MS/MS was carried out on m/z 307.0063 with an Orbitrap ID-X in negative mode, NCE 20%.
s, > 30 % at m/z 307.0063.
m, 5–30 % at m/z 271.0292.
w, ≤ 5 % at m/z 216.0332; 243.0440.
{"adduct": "[M-H]-", "candidate_formulas": "C12H9ClN4O2S (+0.3 ppm), C17H8O4S (-2.4 ppm), C10H5FN6O3S (+2.6 ppm), C8H7F3N6S2 (+3.3 ppm), C9H7ClF2N4O4 (+3.9 ppm); 40 CHNOPSFCl formulas within 5 ppm", "formula": "C12H9ClN4O2S", "smiles": "O=S(=O)(Nc1cccn2ncnc12)c1ccccc1Cl"}
